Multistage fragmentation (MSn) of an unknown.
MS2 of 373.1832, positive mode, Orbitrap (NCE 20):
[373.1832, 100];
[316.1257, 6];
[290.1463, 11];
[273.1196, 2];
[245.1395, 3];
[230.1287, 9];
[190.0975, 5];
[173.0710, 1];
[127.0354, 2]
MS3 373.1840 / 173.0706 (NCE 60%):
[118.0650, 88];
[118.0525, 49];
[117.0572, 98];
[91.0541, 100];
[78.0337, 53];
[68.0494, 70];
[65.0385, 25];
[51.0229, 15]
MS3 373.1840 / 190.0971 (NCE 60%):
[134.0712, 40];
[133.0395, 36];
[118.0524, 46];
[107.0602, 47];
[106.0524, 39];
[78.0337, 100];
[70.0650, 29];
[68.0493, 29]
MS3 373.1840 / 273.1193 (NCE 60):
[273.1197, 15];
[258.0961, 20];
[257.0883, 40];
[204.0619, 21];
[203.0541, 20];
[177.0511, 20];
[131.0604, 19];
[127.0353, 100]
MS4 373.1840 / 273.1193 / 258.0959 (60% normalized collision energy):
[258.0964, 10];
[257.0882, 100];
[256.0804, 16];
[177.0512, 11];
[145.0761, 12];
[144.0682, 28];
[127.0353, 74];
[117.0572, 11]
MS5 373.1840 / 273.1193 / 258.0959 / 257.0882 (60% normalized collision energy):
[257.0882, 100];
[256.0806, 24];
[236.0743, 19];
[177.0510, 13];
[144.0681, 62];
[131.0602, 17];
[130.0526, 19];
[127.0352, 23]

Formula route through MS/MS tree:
C20H23F2N4O+, minus C10H14F2N2 gives C10H9N2O+
C20H23F2N4O+, minus C10H11F2N gives C10H12N3O+
C20H23F2N4O+, minus C4H8N2O gives C16H15F2N2+, minus CH3 gives C15H12F2N2+, minus H gives C15H11F2N2+
Adduct	[M+H]+
Formula	C20H22F2N4O
Name	N-CYCLOPROPYL-6-(3-{[(3,4-DIFLUOROPHENYL)METHYL]AMINO}PYRROLIDIN-1-YL)PYRIDINE-3-CARBOXAMIDE
Smiles	N(Cc1ccc(F)c(F)c1)C1CCN(c2ccc(C(=O)NC3CC3)cn2)C1
